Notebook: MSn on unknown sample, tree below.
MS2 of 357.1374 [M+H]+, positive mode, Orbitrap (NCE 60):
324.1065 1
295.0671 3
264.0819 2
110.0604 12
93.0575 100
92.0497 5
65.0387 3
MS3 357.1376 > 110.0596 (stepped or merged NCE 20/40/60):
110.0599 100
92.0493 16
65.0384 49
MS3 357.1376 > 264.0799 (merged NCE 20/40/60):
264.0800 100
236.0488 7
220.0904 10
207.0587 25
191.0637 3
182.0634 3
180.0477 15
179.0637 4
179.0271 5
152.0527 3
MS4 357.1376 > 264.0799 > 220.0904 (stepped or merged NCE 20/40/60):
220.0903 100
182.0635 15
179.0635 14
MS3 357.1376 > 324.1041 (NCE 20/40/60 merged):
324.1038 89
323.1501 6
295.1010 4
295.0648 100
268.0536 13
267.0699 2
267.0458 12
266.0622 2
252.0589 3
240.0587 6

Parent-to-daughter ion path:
C18H21N4O2S+ -(C6H7N)-> C12H14N3O2S+ -(CO2)-> C11H14N3S+
C18H21N4O2S+ -(CH5O)-> C17H16N4OS+
formula	C18H20N4O2S
smiles	c12c(SCc3ccccn3)c(CCC)cnc1n(C)c(=O)n(C)c2=O
